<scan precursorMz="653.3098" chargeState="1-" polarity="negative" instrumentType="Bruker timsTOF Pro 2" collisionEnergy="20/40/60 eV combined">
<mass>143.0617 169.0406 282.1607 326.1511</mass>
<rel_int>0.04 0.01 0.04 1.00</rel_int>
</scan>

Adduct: [2M-H]-
Neutral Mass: 327.1583
Formula: C18H21N3O3
Fragments: 326.1511 C18H20N3O3-; 282.1607 C17H20N3O-; 143.0617 C9H7N2-
Groups: carboxylic acid, amide, benzene ring, piperidine, imidazole
Smiles: O=C(O)CCC1CCCN(C(=O)c2cncn2-c2ccccc2)C1
